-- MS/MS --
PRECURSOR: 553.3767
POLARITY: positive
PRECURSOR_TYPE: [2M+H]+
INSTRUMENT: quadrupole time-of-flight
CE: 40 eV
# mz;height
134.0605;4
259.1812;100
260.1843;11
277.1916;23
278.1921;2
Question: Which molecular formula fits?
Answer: C16H24N2O2
Question: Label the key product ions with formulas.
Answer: 277.1916 C16H25N2O2+; 259.1812 C16H23N2O+; 134.0605 C8H8NO+
Question: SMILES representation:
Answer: c1c(CNCC2(O)CCCCCC2)cccc1C(N)=O
Question: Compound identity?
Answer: 3-({[(1-hydroxycycloheptyl)methyl]amino}methyl)benzamide
